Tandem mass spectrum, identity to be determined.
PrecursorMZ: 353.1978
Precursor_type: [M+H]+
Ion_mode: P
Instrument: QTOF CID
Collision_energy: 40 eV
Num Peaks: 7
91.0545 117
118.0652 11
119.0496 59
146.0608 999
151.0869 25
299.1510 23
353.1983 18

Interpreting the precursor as [M+H]+ gives M = 353.1978 - 1.0073, i.e. 352.1905 Da.
Filtering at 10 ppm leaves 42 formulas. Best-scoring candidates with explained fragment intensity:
C13H24N10S -0.3 ppm, 100%
C17H25FN4O3 -1.5 ppm, 100%
C20H24N4O2 +1.7 ppm, 100%
C18H29N2O3P -3.0 ppm, 100%
C15H25ClN8 +4.1 ppm, 100%
Coverage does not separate C20H24N4O2 from C13H24N10S; the formula is C20H24N4O2 (+1.7 ppm, RDBE 11).
Product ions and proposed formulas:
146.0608 C9H8NO+, loss of C11H17N3O
119.0496 C8H7O+, loss of C12H18N4O
91.0545 C7H7+, loss of C13H18N4O2; benzyl/tropylium
Product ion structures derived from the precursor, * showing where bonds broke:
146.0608 *Cc1ccc(OC)c(C#N)c1
119.0496 *Cc1ccc(OC)c(*)c1
With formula C20H24N4O2, the structure that explains the spectrum is COc1ccc(CNC2CCOC2c2cnn(CC3CC3)c2)cc1C#N.
